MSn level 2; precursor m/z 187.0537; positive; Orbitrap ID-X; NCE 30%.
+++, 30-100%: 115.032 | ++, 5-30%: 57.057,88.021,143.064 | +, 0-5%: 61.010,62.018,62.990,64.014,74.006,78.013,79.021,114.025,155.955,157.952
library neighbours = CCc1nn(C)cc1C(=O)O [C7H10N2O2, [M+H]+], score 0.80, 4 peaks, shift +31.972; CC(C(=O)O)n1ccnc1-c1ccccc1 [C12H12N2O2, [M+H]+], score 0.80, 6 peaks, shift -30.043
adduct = [M+H]+
formula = C7H10N2O2S
fragments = 143.064 C6H11N2S+, 115.032 C4H7N2S+
class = Organoheterocyclic compounds > Azoles > Imidazoles
smiles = CCOC(=O)n1ccn(C)c1=S
name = Carbimazole
